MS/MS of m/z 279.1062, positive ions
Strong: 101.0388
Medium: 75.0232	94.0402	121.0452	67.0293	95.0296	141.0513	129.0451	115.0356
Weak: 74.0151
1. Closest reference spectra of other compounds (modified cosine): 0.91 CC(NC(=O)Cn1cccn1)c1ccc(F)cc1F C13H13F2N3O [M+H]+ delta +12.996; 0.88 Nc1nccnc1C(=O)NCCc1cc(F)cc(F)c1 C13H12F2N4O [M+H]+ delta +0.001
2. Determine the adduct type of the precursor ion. [M+H]+
3. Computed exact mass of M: 278.0979
4. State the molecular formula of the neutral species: C13H12F2N4O
5. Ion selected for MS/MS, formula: C13H13F2N4O+
6. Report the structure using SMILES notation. CC(NC(=O)c1nccnc1N)c1ccc(F)cc1F
7. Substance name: 3-amino-N-[1-(2,4-difluorophenyl)ethyl]pyrazine-2-carboxamide
8. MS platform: Bruker timsTOF Pro 2
9. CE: 60 eV
10. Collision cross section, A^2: 168.2
